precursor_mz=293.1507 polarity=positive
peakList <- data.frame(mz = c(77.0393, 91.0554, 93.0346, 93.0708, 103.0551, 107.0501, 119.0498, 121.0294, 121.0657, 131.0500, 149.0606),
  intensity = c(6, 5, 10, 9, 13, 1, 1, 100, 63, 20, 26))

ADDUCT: [M+H]+
NEUTRAL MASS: 292.1423
CANDIDATE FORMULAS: C13H25O5P (-1.8 ppm), C14H25ClO4 (-2.4 ppm), C15H20N2O4 (+3.8 ppm), C10H20F4N2O3 (+8.3 ppm); 25 CHNOPSFCl formulas within 10 ppm
FORMULA: C15H20N2O4
PRECURSOR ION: C15H21N2O4+
FRAGMENTS: 149.0606 C9H9O2+; 121.0657 C8H9O+; 121.0294 C7H5O2+
SMILES: CCOc1ccccc1C(=O)N1CCOC(C(=O)NC)C1
INSTRUMENT: Bruker timsTOF Pro 2
COLLISION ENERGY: 40 eV
